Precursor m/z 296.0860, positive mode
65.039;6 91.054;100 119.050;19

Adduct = [M+H]+
Formula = C16H13N3OS
Fragments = 119.050 C8H7O+; 91.054 C7H7+
Smiles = Cc1ccc(C(=O)Nc2nc(-c3ccccc3)ns2)cc1
Instrument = Bruker timsTOF Pro 2
Collision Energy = 60 eV
Ccs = 167.9
